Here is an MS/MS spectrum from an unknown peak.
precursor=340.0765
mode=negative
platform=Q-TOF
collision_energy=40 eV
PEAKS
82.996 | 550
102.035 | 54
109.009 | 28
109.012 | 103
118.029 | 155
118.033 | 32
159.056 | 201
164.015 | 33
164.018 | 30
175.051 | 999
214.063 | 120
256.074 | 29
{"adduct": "[M-H]-", "formula": "C17H15N3O3S", "smiles": "s1cccc1-c1nc(C(=O)Nc2ccccc2C(=O)NC)c(C)o1", "name": "5-methyl-N-[2-(methylcarbamoyl)phenyl]-2-(thiophen-2-yl)-1,3-oxazole-4-carboxamide"}
